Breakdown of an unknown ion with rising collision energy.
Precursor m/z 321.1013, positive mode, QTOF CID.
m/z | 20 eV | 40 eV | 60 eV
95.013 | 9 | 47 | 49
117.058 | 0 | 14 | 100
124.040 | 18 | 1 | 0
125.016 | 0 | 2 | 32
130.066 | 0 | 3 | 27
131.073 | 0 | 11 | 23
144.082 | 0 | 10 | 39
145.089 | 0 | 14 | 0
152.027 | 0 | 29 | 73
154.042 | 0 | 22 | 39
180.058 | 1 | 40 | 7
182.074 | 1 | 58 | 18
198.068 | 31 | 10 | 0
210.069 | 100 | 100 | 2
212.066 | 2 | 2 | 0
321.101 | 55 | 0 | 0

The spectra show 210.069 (C11H13ClNO+) as the strongest signal at low energy, with 117.058 (C8H7N+) taking its place at high energy.
ADDUCT: [M+H]+
FRAGMENTS: 210.069 C11H13ClNO+, 198.068 C10H13ClNO+, 182.074 C10H13ClN+, 180.058 C10H11ClN+, 154.042 C8H9ClN+, 152.027 C8H7ClN+, 145.089 C10H11N+, 144.082 C10H10N+
FORMULA: C16H17ClN2O3
SMILES: O=C(NCc1cc(Cl)ccc1N1CCOCC1)c1ccco1
